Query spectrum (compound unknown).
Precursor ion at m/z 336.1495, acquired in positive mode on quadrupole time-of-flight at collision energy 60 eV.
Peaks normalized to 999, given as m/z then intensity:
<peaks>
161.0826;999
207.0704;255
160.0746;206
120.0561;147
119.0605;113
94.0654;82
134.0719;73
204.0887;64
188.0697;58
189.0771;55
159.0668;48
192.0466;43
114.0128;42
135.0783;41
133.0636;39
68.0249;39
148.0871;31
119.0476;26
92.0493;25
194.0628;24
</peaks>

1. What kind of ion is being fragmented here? [M+H]+
2. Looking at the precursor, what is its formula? C15H22N5O2S+
3. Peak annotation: 207.0704 C9H11N4S+, 204.0887 C9H10N5O+, 189.0771 C9H9N4O+, 161.0826 C8H9N4+, 94.0654 C6H8N+
4. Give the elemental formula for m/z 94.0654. C6H8N+
5. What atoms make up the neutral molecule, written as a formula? C15H21N5O2S
6. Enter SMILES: CSc1nc2nc(C)c(CC(=O)NCC3CCCO3)c(C)n2n1
